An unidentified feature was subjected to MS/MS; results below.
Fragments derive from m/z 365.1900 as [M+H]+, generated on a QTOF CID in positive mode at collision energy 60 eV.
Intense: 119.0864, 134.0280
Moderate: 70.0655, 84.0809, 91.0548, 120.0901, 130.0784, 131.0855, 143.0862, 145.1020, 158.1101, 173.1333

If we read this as [M+H]+, the neutral should be 365.1900 - 1.0073 = 364.1827 Da.
Taking C19H28N2O3S from the 57 candidates at 10 ppm (+1.8 ppm error, RDBE 7).
Diagnostic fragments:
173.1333 C13H17+, loss of C6H12N2O3S
158.1101 C12H14+, loss of C7H15N2O3S
145.1020 C11H13+, loss of C8H16N2O3S
143.0862 C11H11+, loss of C8H18N2O3S
134.0280 C4H8NO2S+, loss of C15H21NO
131.0855 C10H11+, loss of C9H18N2O3S
119.0864 C9H11+, loss of C10H18N2O3S
91.0548 C7H7+, loss of C12H22N2O3S; benzyl/tropylium
70.0655 C4H8N+, loss of C15H21NO3S
For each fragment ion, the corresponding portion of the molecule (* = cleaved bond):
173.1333 *CCCCC(*)c1cccc(C)c1C
158.1101 *CCCC(*)c1cccc(C)c1C
145.1020 *CCC(*)c1cccc(C)c1C
143.0862 *CCC(*)c1cccc(C)c1C
The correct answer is 2-{3-[2-(2,3-dimethylphenyl)piperidin-1-yl]-3-oxopropyl}-1lambda6,2-thiazolidine-1,1-dione, C19H28N2O3S, SMILES c1ccc(C2CCCCN2C(=O)CCN2CCCS2(=O)=O)c(C)c1C.
